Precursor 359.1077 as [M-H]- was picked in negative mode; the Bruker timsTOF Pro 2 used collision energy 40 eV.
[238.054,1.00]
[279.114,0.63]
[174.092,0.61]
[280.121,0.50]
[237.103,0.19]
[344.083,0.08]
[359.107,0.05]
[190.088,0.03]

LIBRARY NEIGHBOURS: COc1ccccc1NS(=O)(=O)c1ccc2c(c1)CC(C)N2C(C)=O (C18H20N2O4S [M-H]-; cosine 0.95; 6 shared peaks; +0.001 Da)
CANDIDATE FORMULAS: C13H23F2O7P (+0.1 ppm), C11H26ClN4O3PS (-0.6 ppm), C11H17F5N6S (-1.6 ppm), C18H20N2O4S (+1.7 ppm); 107 CHNOPSFCl formulas within 10 ppm
FORMULA: C18H20N2O4S
FRAGMENTS: 344.083 C17H16N2O4S-, 238.054 C11H12NO3S-, 174.092 C11H12NO-
NEUTRAL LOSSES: CH3 (a methyl radical) to 344.083
SMILES: COc1ccccc1NS(=O)(=O)c1ccc2c(c1)CCCN2C(C)=O
